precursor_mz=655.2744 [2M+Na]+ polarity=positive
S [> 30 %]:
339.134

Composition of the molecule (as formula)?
C17H20N2O4
Which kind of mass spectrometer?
Bruker timsTOF Pro 2
Which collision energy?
60 eV
Collision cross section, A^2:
245.4
